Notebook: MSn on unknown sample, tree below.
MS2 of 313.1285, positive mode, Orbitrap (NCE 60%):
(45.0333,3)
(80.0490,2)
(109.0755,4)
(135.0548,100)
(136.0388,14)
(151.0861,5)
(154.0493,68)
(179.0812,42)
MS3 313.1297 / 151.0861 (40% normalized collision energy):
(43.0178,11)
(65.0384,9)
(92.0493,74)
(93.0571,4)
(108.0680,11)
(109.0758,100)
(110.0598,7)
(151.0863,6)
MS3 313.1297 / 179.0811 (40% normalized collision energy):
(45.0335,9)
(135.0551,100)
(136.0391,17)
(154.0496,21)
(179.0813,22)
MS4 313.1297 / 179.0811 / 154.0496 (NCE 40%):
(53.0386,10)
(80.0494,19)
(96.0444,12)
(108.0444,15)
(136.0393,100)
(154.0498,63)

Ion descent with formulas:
C16H17N4O3+, minus C8H6N2O2 gives C8H11N2O+
C16H17N4O3+, minus C7H6N2O gives C9H11N2O2+
1. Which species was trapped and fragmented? [M+H]+
2. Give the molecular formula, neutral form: C16H16N4O3
3. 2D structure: Cn1cccc(C(=O)NCCn2cc(-c3ccco3)cn2)c1=O
